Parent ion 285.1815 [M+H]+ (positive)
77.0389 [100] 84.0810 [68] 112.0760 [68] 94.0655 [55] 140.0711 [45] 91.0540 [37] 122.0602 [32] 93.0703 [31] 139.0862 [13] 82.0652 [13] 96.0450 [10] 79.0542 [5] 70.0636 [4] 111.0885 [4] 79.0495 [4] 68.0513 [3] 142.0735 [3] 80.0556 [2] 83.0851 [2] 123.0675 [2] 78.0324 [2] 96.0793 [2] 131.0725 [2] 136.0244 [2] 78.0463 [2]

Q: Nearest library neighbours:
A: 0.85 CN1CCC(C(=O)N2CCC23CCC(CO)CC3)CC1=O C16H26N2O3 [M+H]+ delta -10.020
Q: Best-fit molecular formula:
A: C14H24N2O4
Q: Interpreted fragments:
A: 140.0711 C7H10NO2+, 112.0760 C6H10NO+, 94.0655 C6H8N+, 84.0810 C5H10N+, 77.0389 C6H5+
Q: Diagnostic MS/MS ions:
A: 84.0810 = tetrahydropyridinium (piperidine type)
Q: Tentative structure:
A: C(C)(C)CC(CNC(=O)C1CCN(C)C(=O)C1)C(=O)O
Q: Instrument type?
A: Bruker timsTOF Pro 2
Q: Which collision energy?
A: 60 eV
Q: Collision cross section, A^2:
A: 163.8
